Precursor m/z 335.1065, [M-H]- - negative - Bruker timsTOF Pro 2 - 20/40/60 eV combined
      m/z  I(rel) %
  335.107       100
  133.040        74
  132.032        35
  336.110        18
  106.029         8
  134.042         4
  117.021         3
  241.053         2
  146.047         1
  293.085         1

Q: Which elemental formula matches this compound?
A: C17H13FN6O
Q: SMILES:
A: N(Cc1ccc(Oc2cccnc2)c(F)c1)c1ncnc2nc[nH]c12
